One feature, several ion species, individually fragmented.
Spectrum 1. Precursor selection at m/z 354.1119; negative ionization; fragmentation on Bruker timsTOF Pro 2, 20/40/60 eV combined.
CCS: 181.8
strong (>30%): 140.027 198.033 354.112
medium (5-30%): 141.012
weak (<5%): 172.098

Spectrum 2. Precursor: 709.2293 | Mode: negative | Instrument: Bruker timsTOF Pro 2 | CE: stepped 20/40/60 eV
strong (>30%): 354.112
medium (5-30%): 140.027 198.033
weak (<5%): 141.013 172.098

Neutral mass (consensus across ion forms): 355.1192 from 354.1119 as [M-H]-; 355.1183 from 709.2293 as [2M-H]-
{"formula": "C17H22ClNO5", "fragments": "from the [M-H]- precursor, 198.033 C9H9ClNO2-, 172.098 C8H14NO3-, 141.012 C7H6ClO-, 140.027 C7H7ClN-", "smiles": "Cc1cc(OCC(=O)NCC(C(=O)O)C2CCOCC2)ccc1Cl"}
